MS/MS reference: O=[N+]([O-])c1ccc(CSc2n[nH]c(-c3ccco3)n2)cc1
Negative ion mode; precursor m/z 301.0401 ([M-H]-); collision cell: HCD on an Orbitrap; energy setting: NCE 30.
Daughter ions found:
- 57.975[5%]
- 135.986[3%]
- 136.993[17%]
- 164.999[100%]
- 301.039[4%]
